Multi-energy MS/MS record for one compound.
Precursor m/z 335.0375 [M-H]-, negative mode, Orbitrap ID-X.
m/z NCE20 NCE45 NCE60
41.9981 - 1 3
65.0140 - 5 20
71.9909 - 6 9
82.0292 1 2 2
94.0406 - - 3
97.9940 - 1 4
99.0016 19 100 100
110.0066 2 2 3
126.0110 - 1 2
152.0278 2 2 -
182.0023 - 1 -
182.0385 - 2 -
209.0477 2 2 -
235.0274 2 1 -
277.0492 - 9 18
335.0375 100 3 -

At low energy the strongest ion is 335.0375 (C14H12ClN4O2S-), but at high energy 99.0016 (C3H3N2S-) outgrows it.
1. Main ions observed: 99.0016 C3H3N2S-; 65.0140 C3HN2-
2. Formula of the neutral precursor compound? C14H13ClN4O2S
3. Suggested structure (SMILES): C(=O)(CN1CCN(c2cccc(Cl)c2)C1=O)Nc1nccs1
